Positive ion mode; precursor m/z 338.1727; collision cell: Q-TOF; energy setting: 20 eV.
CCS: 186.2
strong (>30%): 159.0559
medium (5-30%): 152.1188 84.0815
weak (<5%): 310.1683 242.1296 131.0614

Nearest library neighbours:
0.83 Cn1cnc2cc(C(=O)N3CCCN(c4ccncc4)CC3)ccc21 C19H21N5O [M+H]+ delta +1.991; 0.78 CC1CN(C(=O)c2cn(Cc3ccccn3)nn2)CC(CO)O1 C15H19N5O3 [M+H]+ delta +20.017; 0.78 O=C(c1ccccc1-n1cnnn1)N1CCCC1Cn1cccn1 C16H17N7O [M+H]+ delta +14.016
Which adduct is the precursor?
[M+H]+
Elemental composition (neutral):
C17H19N7O
Which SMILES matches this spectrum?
Cc1cc(C(=O)N2CCCC(n3cccn3)C2)ccc1-n1cnnn1
